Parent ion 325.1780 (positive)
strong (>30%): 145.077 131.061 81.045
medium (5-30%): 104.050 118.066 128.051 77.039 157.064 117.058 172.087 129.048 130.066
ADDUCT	[M+H]+
CANDIDATE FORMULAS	C17H20N6O (+2.7 ppm), C9H21F5N6O (+3.2 ppm), C19H26F2S (-5.0 ppm), C21H24O3 (-5.6 ppm), C10H25N6O4P (+10.0 ppm); 35 CHNOPSFCl formulas within 10 ppm
FORMULA	C17H20N6O
RDBE	11
SMILES	C(=O)(NCc1cc[nH]n1)N1CCCN(c2ccccc2C#N)CC1
NAME	4-(2-cyanophenyl)-N-[(1H-pyrazol-3-yl)methyl]-1,4-diazepane-1-carboxamide
INSTRUMENT	Bruker timsTOF Pro 2
COLLISION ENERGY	60 eV
CCS	173.1
